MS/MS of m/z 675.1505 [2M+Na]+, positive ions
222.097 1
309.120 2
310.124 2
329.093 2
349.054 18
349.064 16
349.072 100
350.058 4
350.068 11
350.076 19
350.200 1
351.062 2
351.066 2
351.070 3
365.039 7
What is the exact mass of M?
326.0813
Top-ranked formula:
C14H13F3N4S
MS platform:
Bruker timsTOF Pro 2
Energy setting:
20/40/60 eV combined
CCS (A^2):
230.4
